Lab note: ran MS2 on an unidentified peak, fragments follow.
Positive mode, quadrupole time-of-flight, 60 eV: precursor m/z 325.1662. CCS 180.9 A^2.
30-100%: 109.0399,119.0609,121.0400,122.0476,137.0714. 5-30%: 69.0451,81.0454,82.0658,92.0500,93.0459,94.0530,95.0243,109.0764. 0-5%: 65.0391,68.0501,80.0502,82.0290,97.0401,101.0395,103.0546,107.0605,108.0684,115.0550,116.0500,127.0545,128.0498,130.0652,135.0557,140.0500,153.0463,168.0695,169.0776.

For [M+H]+ the neutral molecule weighs 325.1662 - 1.0073 = 324.1589.
At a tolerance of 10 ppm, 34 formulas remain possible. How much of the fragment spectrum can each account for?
C18H20N4O2 +0.9 ppm, 98%
C15H21FN4O3 -2.6 ppm, 100%
C16H25N2O3P -4.2 ppm, 98%
C17H25ClN2O2 -4.7 ppm, 97%
C11H17FN10O +5.7 ppm, 100%
Tie-break: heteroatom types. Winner C18H20N4O2 (+0.9 ppm, RDBE 11); runner-up C15H21FN4O3 needs more element kinds.
Can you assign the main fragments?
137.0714 C7H9N2O+, loss of C11H12N2O
122.0476 C6H6N2O+, loss of C12H15N2O
121.0400 C6H5N2O+, loss of C12H16N2O
119.0609 C7H7N2+, loss of C11H14N2O2
92.0500 C6H6N+, loss of C12H15N3O2
Structural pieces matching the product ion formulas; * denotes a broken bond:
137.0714 *C(=O)c1cn[nH]c1C(C)C
Spectrum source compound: CC(C)c1[nH]ncc1C(=O)N1CCOC(c2cccc(C#N)c2)C1, C18H20N4O2.
